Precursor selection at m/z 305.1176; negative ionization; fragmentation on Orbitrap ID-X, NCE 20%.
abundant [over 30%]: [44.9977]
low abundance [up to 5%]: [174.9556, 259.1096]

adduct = [M+HCOO]-
formula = C11H20N2O3S
smiles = C1C(CS(C)(=O)=O)CCCN1C(=O)NC1CC1
